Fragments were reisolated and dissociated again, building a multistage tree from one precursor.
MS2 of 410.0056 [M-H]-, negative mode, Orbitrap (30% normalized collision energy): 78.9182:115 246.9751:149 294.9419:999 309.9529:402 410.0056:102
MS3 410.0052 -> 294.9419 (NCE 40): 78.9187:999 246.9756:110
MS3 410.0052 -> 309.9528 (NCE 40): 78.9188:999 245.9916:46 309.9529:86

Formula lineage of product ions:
C17H17BrNO4S- -(C5H9NO2)-> C12H8BrO2S-
C17H17BrNO4S- -(C5H8O2)-> C12H9BrNO2S-
What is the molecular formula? C17H18BrNO4S. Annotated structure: CC(C)C(NS(=O)(=O)c1ccc(-c2ccc(Br)cc2)cc1)C(=O)O.
